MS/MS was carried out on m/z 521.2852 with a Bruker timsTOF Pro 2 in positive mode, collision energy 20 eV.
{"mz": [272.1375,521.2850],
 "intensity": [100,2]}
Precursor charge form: [2M+Na]+. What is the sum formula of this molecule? C13H19N3O2. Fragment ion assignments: 272.1375 C13H19N3NaO2+.
